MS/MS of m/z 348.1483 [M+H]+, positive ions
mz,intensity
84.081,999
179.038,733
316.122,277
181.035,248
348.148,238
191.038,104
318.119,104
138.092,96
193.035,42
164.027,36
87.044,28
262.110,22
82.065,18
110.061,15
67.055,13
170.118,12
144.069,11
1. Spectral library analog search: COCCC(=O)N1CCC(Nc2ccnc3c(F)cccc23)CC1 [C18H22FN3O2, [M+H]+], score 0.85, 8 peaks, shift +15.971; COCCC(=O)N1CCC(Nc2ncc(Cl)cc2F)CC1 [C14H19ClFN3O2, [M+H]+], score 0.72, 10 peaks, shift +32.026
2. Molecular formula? C18H22ClN3O2
3. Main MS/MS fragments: 316.122 C17H19ClN3O+, 191.038 C10H8ClN2+, 179.038 C9H8ClN2+, 164.027 C9H7ClN+, 138.092 C8H12NO+, 84.081 C5H10N+
4. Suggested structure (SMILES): COCCC(=O)N1CCC(Nc2ccnc3cc(Cl)ccc23)CC1
5. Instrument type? Bruker timsTOF Pro 2
6. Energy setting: 40 eV
7. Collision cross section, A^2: 176.1
